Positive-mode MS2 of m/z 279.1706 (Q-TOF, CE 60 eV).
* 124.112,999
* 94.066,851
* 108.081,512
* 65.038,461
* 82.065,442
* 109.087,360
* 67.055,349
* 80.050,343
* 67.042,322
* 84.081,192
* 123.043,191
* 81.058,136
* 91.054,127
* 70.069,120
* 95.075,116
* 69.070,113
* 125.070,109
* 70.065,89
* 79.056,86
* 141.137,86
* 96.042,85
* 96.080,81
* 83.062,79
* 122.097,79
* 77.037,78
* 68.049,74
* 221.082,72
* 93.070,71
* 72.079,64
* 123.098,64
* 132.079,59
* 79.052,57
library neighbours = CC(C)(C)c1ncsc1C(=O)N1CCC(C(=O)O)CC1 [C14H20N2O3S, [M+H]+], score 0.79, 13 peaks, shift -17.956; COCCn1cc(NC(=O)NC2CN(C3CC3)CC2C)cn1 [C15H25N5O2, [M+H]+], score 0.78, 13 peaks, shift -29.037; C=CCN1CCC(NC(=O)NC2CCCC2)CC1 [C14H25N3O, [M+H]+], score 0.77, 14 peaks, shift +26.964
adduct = [M+H]+
formula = C15H22N2O3
fragments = 124.112 C8H14N+, 108.081 C7H10N+, 94.066 C6H8N+
name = 1-[(1-cyclopropyl-4-methylpyrrolidin-3-yl)carbamoyl]cyclopent-3-ene-1-carboxylic acid
smiles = CC1CN(C2CC2)CC1NC(=O)C1(C(=O)O)CC=CC1
